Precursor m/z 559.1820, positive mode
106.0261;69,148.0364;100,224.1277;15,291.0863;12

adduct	[2M+Na]+
formula	C14H12N4O2
fragments	291.0863 C14H12N4NaO2+
rdbe	11
groups	amide, benzene ring
smiles	c12ccccc1cccc2OCC(=O)Nc1nnc[nH]1
instrument	Bruker timsTOF Pro 2
collision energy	60 eV
ccs	243.9
